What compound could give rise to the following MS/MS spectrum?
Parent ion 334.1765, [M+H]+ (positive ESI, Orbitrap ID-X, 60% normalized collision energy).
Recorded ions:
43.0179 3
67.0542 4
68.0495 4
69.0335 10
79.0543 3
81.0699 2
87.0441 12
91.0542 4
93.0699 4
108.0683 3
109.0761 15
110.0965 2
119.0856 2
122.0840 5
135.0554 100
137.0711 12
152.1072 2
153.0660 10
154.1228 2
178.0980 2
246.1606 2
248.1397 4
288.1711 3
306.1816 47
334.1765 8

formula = C17H23N3O4
groups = carboxylic acid, amide, piperidine, imidazole
smiles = c1(C(=O)N2CCC(C3CCC(C(=O)O)O3)CC2)cnc2n1CCC2
